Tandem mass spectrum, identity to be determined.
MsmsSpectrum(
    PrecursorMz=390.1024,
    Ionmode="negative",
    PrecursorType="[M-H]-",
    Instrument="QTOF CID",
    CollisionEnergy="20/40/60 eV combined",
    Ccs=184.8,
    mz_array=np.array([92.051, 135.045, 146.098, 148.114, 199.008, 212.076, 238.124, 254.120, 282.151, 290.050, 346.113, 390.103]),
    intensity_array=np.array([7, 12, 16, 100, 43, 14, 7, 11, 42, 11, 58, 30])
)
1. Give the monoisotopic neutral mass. 391.1090
2. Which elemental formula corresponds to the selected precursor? C19H20NO6S-
3. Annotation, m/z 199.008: C8H7O4S-
4. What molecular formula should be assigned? C19H21NO6S
5. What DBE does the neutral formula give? 10
6. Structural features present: carboxylic acid, aniline nitrogen, sulfonamide, benzene ring
7. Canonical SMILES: CCCCN(c1ccccc1C(=O)O)S(=O)(=O)c1ccc2c(c1)OCCO2
